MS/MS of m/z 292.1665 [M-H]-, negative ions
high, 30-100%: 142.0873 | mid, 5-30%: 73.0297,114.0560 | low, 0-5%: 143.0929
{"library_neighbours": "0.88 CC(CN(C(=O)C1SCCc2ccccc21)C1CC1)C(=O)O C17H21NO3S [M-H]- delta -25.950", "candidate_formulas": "C15H23N3O3 (-0.6 ppm), C8H23N9OS (-2.9 ppm), C15H23F4N (-9.8 ppm); 14 CHNOPSFCl formulas within 10 ppm", "formula": "C15H23N3O3", "smiles": "Cc1nn(C)c(C)c1CC(=O)N(CC(C)C(=O)O)C1CC1", "instrument": "Bruker timsTOF Pro 2", "collision_energy": "40 eV", "ccs": "173.6"}
